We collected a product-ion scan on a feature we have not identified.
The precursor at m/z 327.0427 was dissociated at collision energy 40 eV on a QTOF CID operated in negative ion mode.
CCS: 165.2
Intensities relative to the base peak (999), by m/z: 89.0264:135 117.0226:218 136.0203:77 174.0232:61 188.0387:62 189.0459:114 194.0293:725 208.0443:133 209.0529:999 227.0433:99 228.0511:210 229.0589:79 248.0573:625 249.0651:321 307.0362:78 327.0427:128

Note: [M-H]- assumed; M = 327.0427 + 1.0073 = 328.0500 Da.
Elemental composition C11H12F4N2O3S (-1.5 ppm, RDBE 5), picked from 104 formulas within 10 ppm.
Fragment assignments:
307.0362 C11H10F3N2O3S-, loss of hydrogen fluoride (FH)
249.0651 C10H9F4N2O-, loss of CH2O2S
229.0589 C10H8F3N2O-, loss of CH3FO2S
227.0433 C10H6F3N2O-, loss of CH5FO2S
209.0529 C10H7F2N2O-, loss of CH4F2O2S
136.0203 C7H3FNO-, loss of C4H8F3NO2S
117.0226 C7H3NO-, loss of C4H8F4NO2S
Parts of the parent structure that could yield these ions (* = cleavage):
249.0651 *Nc1cc(C(=O)N(C)CC(F)(F)F)ccc1F
136.0203 *Nc1cc(C(*)=O)ccc1F
Result: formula C11H12F4N2O3S, SMILES CN(CC(F)(F)F)C(=O)c1ccc(F)c(NS(C)(=O)=O)c1
